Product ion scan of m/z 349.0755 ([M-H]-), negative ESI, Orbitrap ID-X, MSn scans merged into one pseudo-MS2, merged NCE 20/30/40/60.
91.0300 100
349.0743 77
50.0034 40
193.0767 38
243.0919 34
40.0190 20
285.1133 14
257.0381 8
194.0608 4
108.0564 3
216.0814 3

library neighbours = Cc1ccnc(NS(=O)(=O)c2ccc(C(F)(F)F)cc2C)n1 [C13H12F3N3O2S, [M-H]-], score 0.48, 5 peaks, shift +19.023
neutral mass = 350.0837
formula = C18H14N4O2S
smiles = N#Cc1ccc(-c2ccc(S(=O)(=O)Nc3cccc(N)n3)cc2)cc1
